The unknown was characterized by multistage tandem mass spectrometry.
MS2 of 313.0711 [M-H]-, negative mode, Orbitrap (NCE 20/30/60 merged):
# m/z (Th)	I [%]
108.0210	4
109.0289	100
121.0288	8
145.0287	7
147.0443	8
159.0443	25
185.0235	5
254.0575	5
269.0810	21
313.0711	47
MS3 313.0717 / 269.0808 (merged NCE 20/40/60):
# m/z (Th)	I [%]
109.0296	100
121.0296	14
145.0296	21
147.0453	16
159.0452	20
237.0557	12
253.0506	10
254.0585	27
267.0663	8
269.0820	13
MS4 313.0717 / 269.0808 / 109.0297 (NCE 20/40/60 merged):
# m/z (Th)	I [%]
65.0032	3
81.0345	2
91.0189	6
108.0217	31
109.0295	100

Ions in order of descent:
C17H13O6-, minus CO2 gives C16H13O4-, minus C10H8O2 gives C6H5O2-
- So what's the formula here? C17H14O6
- To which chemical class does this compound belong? Stilbenes
- 2D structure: O=C(O)C=Cc1ccc(O)c(O)c1C=Cc1ccc(O)c(O)c1
- Title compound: salvianolic acid F
- Best-documented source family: Lamiaceae
